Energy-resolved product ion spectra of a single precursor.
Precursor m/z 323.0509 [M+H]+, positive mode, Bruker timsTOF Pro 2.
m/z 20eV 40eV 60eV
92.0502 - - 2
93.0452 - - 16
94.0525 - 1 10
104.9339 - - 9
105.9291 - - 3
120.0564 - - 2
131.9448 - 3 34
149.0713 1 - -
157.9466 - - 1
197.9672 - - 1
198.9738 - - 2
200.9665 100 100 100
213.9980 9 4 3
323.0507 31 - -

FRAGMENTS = 200.9665 C6H6BrN2O+; 93.0452 C5H5N2+
FORMULA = C13H15BrN4O
SMILES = Cc1ccc(N(C)C(=O)c2nn(C)c(C)c2Br)nc1
